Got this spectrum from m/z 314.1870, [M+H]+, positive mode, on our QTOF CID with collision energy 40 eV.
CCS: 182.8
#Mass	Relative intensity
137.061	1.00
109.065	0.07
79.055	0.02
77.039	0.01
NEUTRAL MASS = 313.1790
PRECURSOR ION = C18H24N3O2+
FRAGMENTS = 137.061 C8H9O2+, 109.065 C7H9O+
FORMULA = C18H23N3O2
RDBE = 9
GROUPS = methoxy; benzene ring; pyrimidine
SMILES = COc1ccc(CNc2ccnc(C)n2)c(OC2CCCC2)c1
NAME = N-{[2-(cyclopentyloxy)-4-methoxyphenyl]methyl}-2-methylpyrimidin-4-amine
